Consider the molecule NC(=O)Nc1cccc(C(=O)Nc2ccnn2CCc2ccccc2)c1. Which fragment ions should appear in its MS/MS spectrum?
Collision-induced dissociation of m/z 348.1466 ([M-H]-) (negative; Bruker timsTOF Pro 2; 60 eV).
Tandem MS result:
92.051 7
108.021 100
117.045 3
160.051 6
201.078 8
CCS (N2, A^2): 186.6
